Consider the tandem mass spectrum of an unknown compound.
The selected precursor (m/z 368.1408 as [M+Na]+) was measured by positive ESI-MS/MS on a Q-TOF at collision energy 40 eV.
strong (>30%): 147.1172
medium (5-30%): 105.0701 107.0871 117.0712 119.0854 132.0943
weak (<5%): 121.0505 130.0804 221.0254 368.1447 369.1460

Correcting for [M+Na]+, the parent compound comes out at 368.1408 - 22.9892 = 345.1516 Da.
How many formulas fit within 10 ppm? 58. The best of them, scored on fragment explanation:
C11H23N9S2 -0.6 ppm, 99%
C18H23N3O2S +1.4 ppm, 99%
C13H24ClN7S +3.9 ppm, 99%
C20H21F2NO2 -7.1 ppm, 99%
No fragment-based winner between C18H23N3O2S and C11H23N9S2; C18H23N3O2S is assigned (+1.4 ppm, RDBE 9).
Given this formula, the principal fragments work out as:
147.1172 C11H15+, loss of C7H8N3NaO2S
132.0943 C10H12+, loss of C8H11N3NaO2S
121.0505 C5H8NNaO+, loss of C13H15N2OS
119.0854 C9H11+, loss of C9H12N3NaO2S
117.0712 C9H9+, loss of C9H14N3NaO2S
Our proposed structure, CC(C)(C)c1ccc(CSc2nnc(CN3CCCC3=O)o2)cc1, matches the formula C18H23N3O2S.
